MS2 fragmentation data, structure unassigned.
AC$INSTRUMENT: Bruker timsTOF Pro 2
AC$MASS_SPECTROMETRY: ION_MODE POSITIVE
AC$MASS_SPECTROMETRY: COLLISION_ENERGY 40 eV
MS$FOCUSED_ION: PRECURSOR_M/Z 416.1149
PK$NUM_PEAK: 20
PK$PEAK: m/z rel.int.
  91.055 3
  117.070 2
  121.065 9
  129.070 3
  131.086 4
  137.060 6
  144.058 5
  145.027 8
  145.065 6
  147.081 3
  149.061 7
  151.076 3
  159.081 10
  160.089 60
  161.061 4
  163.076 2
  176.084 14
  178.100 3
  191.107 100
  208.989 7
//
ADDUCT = [M+H]+
NEUTRAL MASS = 415.1065
FORMULA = C19H20F3NO4S
SMILES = COc1ccc(C2CCCN2S(=O)(=O)c2ccccc2C(F)(F)F)cc1OC
